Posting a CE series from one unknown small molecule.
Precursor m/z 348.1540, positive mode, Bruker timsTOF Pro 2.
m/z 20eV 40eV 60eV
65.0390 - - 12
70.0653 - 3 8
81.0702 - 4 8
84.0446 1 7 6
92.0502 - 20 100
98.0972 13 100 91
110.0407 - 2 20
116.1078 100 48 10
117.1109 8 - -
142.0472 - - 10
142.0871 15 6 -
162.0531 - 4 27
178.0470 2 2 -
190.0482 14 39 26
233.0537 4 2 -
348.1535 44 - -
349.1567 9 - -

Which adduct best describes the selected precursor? [M+H]+. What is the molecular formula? C15H20F3N3O3. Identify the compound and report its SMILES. CC1CN(C(=O)NCc2cccnc2OCC(F)(F)F)CC(C)O1.
